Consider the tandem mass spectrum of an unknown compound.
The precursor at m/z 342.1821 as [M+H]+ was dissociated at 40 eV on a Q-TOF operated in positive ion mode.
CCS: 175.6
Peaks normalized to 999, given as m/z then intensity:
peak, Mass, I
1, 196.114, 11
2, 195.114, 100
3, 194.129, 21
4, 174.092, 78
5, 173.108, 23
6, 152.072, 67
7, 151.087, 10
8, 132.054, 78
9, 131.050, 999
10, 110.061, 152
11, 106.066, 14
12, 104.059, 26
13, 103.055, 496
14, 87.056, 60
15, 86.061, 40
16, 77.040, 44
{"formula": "C19H23N3O3", "smiles": "N1CCN(C(=O)CCc2c(C)noc2C)C(c2ccccc2)CC1=O", "name": "1-[3-(3,5-dimethyl-1,2-oxazol-4-yl)propanoyl]-7-phenyl-1,4-diazepan-5-one"}
